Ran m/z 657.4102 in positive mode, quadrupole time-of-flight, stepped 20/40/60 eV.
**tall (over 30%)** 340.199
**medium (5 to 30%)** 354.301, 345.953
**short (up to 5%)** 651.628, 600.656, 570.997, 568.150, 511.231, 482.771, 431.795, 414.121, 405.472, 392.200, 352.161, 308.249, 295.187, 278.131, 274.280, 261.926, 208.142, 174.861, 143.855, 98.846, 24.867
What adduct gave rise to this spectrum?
[2M+Na]+
MolecularFormula:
C18H27N3O2
Canonical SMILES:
CC(=O)Nc1ccc(C)cc1NCC(=O)NC1CCC(C)CC1
What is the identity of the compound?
2-[(2-acetamido-5-methylphenyl)amino]-N-(4-methylcyclohexyl)acetamide
